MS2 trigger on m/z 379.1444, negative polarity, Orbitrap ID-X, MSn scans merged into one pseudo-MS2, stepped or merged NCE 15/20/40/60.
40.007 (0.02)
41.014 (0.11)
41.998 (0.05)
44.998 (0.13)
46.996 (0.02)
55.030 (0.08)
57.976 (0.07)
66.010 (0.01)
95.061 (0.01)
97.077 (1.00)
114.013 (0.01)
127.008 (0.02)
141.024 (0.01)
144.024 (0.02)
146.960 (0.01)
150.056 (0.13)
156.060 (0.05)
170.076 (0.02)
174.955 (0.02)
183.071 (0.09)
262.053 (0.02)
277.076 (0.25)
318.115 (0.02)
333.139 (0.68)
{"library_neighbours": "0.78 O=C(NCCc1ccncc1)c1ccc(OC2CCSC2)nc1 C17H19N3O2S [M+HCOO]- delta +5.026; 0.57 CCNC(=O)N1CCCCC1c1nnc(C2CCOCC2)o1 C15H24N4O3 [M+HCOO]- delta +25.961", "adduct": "[M+HCOO]-", "formula": "C16H22N4O2S", "fragments": "333.139 C16H21N4O2S-; 277.076 C12H13N4O2S-; 183.071 C7H11N4S-; 156.060 C6H10N3S-; 150.056 C8H8NO2-", "smiles": "n1nc(CNC(=O)c2ccc(OC)cc2)n(CCCC)c1SC"}
